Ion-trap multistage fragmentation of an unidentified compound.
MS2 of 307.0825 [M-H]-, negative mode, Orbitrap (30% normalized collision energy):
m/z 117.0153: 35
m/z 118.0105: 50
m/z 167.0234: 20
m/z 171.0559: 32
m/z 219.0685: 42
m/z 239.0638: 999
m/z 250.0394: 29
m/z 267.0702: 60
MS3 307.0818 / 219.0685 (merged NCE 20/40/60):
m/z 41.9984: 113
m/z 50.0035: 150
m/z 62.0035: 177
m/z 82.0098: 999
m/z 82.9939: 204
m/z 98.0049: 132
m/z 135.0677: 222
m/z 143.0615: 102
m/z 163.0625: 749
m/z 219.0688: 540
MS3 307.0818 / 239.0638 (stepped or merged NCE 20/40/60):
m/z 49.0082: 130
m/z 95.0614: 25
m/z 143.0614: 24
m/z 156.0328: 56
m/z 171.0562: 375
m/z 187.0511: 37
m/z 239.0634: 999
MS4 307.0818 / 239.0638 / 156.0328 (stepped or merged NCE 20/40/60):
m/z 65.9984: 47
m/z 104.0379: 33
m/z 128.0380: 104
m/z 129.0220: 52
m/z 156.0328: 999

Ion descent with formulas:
C11H11F4N4O2-, minus CH3F3O gives C10H8FN4O-
1. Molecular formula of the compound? C11H12F4N4O2
2. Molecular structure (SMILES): Cc1cc(C(=O)N2N=C(C(F)F)CC2(O)C(F)F)nn1C
